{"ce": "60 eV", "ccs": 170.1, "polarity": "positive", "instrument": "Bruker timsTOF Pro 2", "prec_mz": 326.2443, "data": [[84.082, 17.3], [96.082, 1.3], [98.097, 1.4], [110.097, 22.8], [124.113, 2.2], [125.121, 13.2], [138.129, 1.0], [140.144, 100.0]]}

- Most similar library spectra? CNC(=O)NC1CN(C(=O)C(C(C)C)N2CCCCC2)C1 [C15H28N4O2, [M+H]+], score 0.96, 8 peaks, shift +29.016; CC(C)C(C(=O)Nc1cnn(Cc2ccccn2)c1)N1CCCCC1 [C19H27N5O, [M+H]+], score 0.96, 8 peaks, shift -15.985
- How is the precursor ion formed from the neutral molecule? [M+H]+
- Molecular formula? C17H31N3O3
- Write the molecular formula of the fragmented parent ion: C17H32N3O3+
- Peaks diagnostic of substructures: 84.082 = tetrahydropyridinium (piperidine type)
- What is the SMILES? COC(=O)N1CCCN(C(=O)C(C(C)C)N2CCCCC2)CC1
